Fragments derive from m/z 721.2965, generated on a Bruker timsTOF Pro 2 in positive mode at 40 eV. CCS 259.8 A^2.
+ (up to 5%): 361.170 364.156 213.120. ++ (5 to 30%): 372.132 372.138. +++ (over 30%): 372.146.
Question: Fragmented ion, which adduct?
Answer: [2M+Na]+
Question: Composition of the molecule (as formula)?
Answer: C19H19N5O2
Question: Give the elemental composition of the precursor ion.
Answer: C38H38N10NaO4+
Question: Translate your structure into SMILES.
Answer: n1c(C(=O)Nc2cnc(C3CC3)nc2)cc(C)n1-c1ccc(OC)cc1
